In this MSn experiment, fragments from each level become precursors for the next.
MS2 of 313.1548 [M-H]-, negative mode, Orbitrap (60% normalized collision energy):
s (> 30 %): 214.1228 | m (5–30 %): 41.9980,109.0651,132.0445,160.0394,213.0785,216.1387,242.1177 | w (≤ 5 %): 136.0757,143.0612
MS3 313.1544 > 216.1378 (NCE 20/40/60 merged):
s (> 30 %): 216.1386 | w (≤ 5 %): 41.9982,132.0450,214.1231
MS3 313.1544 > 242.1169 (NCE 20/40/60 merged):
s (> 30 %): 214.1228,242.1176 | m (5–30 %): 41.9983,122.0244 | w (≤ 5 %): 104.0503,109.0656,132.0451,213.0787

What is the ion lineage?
C18H21N2O3- -(C4H3NO2)-> C14H18NO-
C18H21N2O3- -(C3H5NO)-> C15H16NO2-
- Molecular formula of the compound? C18H22N2O3
- Putative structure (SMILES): N#CCCN(Cc1ccccc1)C(=O)C1CCCCC1C(=O)O
